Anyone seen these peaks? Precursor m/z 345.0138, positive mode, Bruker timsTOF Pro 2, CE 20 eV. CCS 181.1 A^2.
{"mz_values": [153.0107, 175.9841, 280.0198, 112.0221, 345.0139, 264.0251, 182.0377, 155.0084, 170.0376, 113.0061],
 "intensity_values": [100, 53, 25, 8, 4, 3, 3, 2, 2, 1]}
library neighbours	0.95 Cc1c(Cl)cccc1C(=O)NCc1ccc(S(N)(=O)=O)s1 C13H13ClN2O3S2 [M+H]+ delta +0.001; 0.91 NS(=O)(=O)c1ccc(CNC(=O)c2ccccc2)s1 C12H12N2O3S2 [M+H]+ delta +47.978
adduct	[M+H]+
formula	C13H13ClN2O3S2
smiles	Cc1ccc(C(=O)NCc2ccc(S(N)(=O)=O)s2)c(Cl)c1
name	2-chloro-4-methyl-N-[(5-sulfamoylthiophen-2-yl)methyl]benzamide
